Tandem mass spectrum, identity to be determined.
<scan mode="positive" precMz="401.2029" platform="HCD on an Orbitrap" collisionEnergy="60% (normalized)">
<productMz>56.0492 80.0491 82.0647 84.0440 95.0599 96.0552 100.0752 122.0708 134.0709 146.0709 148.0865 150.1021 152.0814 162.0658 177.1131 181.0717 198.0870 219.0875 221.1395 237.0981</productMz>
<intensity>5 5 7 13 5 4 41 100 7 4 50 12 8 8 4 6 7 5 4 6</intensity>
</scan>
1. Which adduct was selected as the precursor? [M+H]+
2. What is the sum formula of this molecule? C18H24N8O3
3. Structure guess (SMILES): n1(CC(O)CN2CCN(c3ncccn3)CC2)cnc2c1c(=O)n(C)c(=O)n2C
